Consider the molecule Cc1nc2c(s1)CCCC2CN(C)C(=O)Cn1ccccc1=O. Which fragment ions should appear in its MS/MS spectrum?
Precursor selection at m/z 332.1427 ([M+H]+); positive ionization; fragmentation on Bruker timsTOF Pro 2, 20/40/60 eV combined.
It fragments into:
78.0340:7[C5H4N+] 80.0497:51[C5H6N+] 91.0544:4 108.0447:56[C6H6NO+] 125.0422:6[C7H9S+] 126.0392:2[C6H8NS+] 136.0396:78[C7H6NO2+] 154.0689:17[C8H12NS+] 166.0689:22[C9H12NS+] 197.1111:100[C10H17N2S+] 199.1076:5 332.1429:17[C17H22N3O2S+]
Collision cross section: 170.1
